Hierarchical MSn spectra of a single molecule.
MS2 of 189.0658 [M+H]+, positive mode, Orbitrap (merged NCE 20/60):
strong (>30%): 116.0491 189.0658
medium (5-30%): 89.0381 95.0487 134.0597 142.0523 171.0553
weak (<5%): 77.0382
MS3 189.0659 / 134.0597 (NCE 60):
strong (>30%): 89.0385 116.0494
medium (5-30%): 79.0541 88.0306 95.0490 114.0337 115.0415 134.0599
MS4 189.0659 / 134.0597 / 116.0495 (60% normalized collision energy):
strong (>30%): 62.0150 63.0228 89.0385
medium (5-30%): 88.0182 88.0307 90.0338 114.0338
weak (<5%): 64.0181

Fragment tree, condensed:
C10H9N2O2+, minus C2HNO gives C8H8NO+, minus H2O gives C8H6N+
Question: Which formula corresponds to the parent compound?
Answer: C10H8N2O2
Question: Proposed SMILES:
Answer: O=C(O)c1ccn(-c2ccccc2)n1
